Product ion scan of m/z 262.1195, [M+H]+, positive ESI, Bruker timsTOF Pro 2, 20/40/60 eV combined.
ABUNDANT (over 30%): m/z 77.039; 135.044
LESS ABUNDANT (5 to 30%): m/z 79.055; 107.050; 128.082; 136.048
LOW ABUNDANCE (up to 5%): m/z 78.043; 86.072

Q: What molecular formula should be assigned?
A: C13H15N3O3
Q: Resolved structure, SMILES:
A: Cc1ccc(O)c(C(=O)N(C)Cc2noc(C)n2)c1
